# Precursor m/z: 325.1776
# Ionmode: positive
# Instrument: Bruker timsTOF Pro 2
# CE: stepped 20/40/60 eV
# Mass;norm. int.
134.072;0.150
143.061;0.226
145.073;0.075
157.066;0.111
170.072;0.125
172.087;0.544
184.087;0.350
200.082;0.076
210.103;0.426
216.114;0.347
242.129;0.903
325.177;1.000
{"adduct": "[M+H]+", "formula": "C17H20N6O", "smiles": "COC1CC(c2nncn2C)N(c2ncnc3cccc(C)c23)C1"}
